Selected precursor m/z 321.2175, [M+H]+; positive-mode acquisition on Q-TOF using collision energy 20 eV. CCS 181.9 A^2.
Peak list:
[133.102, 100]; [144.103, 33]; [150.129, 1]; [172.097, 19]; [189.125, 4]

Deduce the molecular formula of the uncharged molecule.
C18H28N2O3
Chemical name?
(2S)-N-[1-(2,3-dimethylphenyl)ethyl]-2-(2-methoxyacetamido)-3-methylbutanamide
Elucidated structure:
COCC(=O)NC(C(=O)NC(C)c1cccc(C)c1C)C(C)C
